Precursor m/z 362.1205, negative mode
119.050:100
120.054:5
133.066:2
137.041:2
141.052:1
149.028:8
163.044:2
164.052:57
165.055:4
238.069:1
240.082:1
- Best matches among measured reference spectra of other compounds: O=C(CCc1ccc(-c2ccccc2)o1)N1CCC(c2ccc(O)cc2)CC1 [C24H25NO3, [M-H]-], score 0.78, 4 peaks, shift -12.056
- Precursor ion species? [M-H]-
- Candidate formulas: C11H23F2N3O6S (+0.6 ppm), C19H19F2NO4 (-1.2 ppm), C13H25Cl2F2N3O2 (-3.9 ppm); 92 CHNOPSFCl formulas within 10 ppm
- Molecular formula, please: C19H19F2NO4
- Identify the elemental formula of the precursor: C19H18F2NO4-
- Structure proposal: CC(NC(=O)C(C)c1c(F)cccc1F)c1ccc(OCC(=O)O)cc1
- Instrument: Bruker timsTOF Pro 2
- Energy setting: 40 eV
- CCS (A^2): 177.7
